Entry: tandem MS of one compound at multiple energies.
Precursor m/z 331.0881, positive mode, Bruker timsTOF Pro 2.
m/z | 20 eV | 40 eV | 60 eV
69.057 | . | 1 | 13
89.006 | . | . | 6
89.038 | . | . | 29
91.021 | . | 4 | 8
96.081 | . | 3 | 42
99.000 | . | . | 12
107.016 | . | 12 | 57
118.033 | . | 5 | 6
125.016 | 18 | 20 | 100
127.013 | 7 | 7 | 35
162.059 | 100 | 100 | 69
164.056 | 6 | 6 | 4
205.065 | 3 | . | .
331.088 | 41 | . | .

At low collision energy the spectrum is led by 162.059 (C6H12NO2S+); at high energy, 125.016 (C7H6Cl+) takes over.
1. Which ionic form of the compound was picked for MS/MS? [M+H]+
2. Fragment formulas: 162.059 C6H12NO2S+; 125.016 C7H6Cl+; 107.016 C3H7O2S+; 96.081 C6H10N+; 89.038 C7H5+; 69.057 C4H7N+
3. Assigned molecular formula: C14H19ClN2O3S
4. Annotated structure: O=C(CN1CCCS(=O)(=O)CC1)NCc1ccc(Cl)cc1
5. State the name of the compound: N-[(4-chlorophenyl)methyl]-2-(1,1-dioxo-1lambda6,4-thiazepan-4-yl)acetamide
